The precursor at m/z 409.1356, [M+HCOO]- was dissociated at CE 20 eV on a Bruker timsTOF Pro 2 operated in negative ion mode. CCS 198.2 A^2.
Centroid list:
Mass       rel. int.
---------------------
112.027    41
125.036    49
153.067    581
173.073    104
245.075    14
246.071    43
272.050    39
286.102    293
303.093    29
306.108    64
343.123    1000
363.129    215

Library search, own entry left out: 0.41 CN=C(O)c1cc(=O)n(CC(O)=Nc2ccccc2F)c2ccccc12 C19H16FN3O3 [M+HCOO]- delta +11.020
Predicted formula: C17H21FN4O2S
Parent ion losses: CH2O2 (formic acid from the adduct) to 363.129
Which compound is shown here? 2-[N-(3-fluoropropyl)-1-{3-[2-(methylsulfanyl)-1H-imidazol-1-yl]phenyl}formamido]-N-methylacetamide
Compound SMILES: CNC(=O)CN(CCCF)C(=O)c1cccc(-n2ccnc2SC)c1
